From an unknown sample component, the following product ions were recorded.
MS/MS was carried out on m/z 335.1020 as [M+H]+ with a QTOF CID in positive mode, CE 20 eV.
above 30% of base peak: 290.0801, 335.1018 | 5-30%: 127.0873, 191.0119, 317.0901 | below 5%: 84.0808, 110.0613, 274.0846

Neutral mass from [M+H]+: 335.1020 - 1.0073 = 334.0947 Da.
10 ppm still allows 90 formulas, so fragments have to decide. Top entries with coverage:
C11H18N4O6S +0.1 ppm, 100%
C14H15ClN6O2 +0.7 ppm, 100%
C19H14N2O4 -1.9 ppm, 100%
C14H14F4N2O3 +2.0 ppm, 100%
The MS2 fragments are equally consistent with C14H14F4N2O3 and with C19H14N2O4; C14H14F4N2O3 is the formula (+2.0 ppm, RDBE 7).
Taking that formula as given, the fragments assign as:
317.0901 C14H13F4N2O2+, loss of water (H2O)
290.0801 C13H12F4NO2+, loss of formamide (or NH3 + CO) (CH3NO)
274.0846 C13H12F4NO+, loss of CH3NO2
191.0119 C8H3F4O+, loss of C6H12N2O2
127.0873 C6H11N2O+, loss of C8H4F4O2
Rough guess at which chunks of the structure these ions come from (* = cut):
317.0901 *C1(C(N)=O)CCCN(C(=O)c2cc(F)cc(C(F)(F)F)c2)C1
290.0801 *C1(O)CCCN(C(=O)c2cc(F)cc(C(F)(F)F)c2)C1
274.0846 *C1(*)CCCN(C(=O)c2cc(F)cc(C(F)(F)F)c2)C1
191.0119 *C(=O)c1cc(F)cc(C(F)(F)F)c1
With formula C14H14F4N2O3, the structure that explains the spectrum is C1N(C(=O)c2cc(F)cc(C(F)(F)F)c2)CCCC1(O)C(N)=O.
